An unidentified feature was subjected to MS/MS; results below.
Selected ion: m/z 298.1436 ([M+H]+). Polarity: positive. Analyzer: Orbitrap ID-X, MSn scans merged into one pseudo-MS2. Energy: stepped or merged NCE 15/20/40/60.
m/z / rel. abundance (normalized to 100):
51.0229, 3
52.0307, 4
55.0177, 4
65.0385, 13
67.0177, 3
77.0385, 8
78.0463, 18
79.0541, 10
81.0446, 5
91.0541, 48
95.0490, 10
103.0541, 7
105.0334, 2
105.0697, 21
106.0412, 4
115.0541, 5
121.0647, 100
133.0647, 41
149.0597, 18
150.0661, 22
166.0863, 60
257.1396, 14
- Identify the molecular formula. C18H19NO3
- Can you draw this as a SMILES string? COc1cccc(CC(=O)NC2c3ccccc3CC2O)c1
